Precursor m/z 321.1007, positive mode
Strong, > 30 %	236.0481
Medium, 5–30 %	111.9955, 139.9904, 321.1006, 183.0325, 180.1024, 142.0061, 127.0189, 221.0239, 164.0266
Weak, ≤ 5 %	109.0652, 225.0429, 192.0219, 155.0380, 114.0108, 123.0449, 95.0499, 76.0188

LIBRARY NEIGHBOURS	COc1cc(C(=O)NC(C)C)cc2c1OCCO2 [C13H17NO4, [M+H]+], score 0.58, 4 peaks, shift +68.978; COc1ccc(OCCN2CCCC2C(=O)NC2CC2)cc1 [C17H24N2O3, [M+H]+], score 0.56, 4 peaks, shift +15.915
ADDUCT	[M+H]+
FORMULA	C16H17ClN2O3
FRAGMENTS	183.0325 C8H8ClN2O+; 139.9904 C6H3ClNO+; 111.9955 C5H3ClN+
SMILES	CCc1ccc(C2COCCN2C(=O)c2cncc(Cl)c2)o1
INSTRUMENT	Bruker timsTOF Pro 2
COLLISION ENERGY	stepped 20/40/60 eV
CCS	175.8
